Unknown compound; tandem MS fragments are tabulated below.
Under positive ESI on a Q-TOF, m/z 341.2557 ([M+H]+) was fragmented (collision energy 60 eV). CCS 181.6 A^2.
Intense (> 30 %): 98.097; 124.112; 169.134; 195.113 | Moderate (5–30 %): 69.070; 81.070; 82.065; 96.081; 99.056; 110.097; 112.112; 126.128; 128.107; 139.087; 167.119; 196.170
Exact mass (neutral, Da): 340.2474
Write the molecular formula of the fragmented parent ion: C17H33N4O3+
What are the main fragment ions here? 195.113 C10H15N2O2+; 124.112 C8H14N+; 98.097 C6H12N+
Identify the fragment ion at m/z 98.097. C6H12N+
To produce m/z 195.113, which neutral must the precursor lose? C7H18N2O
Formula: C17H32N4O3
What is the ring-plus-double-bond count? 4
Which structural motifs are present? amide, tertiary amine, urea, piperidine, morpholine
What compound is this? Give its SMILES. CNC(=O)NC(=O)C(C)N1CCC(CN2CC(C)OC(C)C2)CC1
Known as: 1-(2-{4-[(2,6-dimethylmorpholin-4-yl)methyl]piperidin-1-yl}propanoyl)-3-methylurea
